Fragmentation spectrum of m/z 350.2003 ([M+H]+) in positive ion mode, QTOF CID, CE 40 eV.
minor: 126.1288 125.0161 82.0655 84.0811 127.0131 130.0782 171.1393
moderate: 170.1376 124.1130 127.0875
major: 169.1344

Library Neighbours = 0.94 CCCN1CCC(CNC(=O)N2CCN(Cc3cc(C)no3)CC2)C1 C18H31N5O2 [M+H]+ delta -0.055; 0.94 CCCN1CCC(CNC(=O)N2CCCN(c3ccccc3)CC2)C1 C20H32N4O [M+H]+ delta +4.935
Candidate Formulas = C19H28ClN3O (+2.7 ppm), C16H32ClN3OS (-7.0 ppm), C13H27N5O6 (-8.9 ppm); 29 CHNOPSFCl formulas within 10 ppm
Formula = C19H28ClN3O
Diagnostic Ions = 125.0161 = chlorobenzyl
Rdbe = 7
Smiles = CCCN1CCC(CNC(=O)N2CC(Cc3ccccc3Cl)C2)C1
